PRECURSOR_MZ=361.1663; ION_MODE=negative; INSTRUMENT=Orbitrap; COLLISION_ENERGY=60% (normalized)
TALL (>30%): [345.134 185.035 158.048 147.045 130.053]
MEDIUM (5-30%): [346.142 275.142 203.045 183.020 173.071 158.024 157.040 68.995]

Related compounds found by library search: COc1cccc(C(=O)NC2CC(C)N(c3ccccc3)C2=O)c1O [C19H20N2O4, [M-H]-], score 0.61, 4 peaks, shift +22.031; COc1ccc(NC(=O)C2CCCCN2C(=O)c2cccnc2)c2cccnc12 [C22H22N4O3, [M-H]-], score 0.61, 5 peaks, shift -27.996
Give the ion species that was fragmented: [M-H]-
Top-ranked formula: C21H22N4O2
State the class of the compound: Pyrazoles
Deduced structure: c1(-c2cn[nH]c2)ccc(C(=O)Nc2ccc3c(c2)CCNCC3)c(OC)c1
Assigned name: Melk-ti
